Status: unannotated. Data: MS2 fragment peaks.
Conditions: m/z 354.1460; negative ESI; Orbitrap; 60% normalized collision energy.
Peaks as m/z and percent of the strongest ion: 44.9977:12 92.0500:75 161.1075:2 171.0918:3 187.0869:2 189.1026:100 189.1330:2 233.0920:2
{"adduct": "[M+HCOO]-", "formula": "C18H19N3O2", "groups": "lactam, urea, benzene ring", "smiles": "Cc1ccc(NC(=O)Nc2ccccc2)cc1N1CCCC1=O"}
